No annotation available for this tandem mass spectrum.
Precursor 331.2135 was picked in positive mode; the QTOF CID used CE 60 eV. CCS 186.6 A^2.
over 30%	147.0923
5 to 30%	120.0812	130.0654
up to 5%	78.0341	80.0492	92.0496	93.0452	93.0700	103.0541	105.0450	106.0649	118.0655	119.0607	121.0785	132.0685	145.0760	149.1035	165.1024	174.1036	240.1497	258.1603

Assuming [M+H]+, subtracting the adduct gives 331.2135 - 1.0073 = 330.2062 Da for the neutral.
Q: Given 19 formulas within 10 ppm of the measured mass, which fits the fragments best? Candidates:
C11H26N10S -0.1 ppm, 85%
C18H26N4O2 +2.0 ppm, 94%
C11H23FN10O +6.6 ppm, 93%
C13H24F2N8 -9.0 ppm, 90%
C16H25F3N4 +9.4 ppm, 88%
Parsimony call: C18H26N4O2 (+2.0 ppm, RDBE 8) beats C11H23FN10O, which covers the fragments equally but needs more heteroatom kinds.
Fragment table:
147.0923 C9H11N2+, loss of C9H16N2O2
130.0654 C9H8N+, loss of C9H19N3O2
120.0812 C8H10N+, loss of C10H17N3O2
119.0607 C7H7N2+, loss of C11H20N2O2
105.0450 C6H5N2+, loss of C12H22N2O2
Verdict: CCNC(=O)C1(NC(=O)c2cc(N3CCCC3)ccn2)CCCC1 (formula C18H26N4O2).
